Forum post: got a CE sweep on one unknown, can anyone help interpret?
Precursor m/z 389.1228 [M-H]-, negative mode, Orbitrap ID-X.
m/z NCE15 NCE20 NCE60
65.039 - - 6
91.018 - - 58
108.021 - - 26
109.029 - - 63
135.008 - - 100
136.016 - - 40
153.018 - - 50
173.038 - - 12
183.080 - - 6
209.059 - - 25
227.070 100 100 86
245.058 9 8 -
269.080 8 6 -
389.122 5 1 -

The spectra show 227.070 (C14H11O3-) as the strongest signal at low energy, with 135.008 (C7H3O3-) taking its place at high energy.
Note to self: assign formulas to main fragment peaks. 227.070 C14H11O3-, 209.059 C14H9O2-, 136.016 C7H4O3-, 135.008 C7H3O3-, 109.029 C6H5O2-, 108.021 C6H4O2-, 91.018 C6H3O-. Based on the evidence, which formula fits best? C20H22O8. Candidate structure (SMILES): C(=O)(Cc1ccccc1)c1ccc(OC2OC(CO)C(O)C(O)C2O)cc1O.
